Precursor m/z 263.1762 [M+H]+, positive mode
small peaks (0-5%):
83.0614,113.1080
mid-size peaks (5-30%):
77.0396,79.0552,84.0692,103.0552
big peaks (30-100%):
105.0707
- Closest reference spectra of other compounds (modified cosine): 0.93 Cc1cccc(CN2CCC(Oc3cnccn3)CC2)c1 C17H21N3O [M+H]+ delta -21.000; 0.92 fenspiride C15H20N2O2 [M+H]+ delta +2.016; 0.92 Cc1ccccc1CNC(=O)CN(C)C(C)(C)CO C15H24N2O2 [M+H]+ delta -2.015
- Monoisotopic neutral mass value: 262.1681
- Which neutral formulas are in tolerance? C8H22N8S (+0.4 ppm), C15H22N2O2 (+3.0 ppm), C10H23ClN6 (+6.3 ppm), C8H19FN8O (+8.9 ppm); 8 CHNOPSFCl formulas within 10 ppm
- Elemental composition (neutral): C15H22N2O2
- Assign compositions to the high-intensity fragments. 105.0707 C8H9+; 103.0552 C8H7+; 84.0692 C4H8N2+; 79.0552 C6H7+; 77.0396 C6H5+
- Calc. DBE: 6
- Output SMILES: Cc1ccccc1CN1CCN(C(C)C(=O)O)CC1
- Instrument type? Bruker timsTOF Pro 2
- Collision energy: 40 eV
- Collision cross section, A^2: 162.0
